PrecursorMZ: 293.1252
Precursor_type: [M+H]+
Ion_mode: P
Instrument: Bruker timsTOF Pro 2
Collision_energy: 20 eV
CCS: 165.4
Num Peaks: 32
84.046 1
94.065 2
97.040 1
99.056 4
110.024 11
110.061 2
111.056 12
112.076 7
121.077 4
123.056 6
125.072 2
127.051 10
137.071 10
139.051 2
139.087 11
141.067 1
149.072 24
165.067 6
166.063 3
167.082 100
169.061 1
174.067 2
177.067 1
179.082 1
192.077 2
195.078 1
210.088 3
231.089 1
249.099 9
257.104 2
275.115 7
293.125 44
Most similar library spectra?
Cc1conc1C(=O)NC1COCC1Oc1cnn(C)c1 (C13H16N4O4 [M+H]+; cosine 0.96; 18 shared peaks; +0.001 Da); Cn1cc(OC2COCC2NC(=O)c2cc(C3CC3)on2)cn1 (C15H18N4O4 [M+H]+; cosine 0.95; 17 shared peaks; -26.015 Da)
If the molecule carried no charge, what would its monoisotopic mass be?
292.1172
Neutral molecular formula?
C13H16N4O4
What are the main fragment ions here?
167.082 C8H11N2O2+; 149.072 C8H9N2O+; 111.056 C5H7N2O+
From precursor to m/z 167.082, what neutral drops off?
C5H6N2O2
Calculate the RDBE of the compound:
8
Q: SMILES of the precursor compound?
Cc1cc(C(=O)NC2COCC2Oc2cnn(C)c2)no1
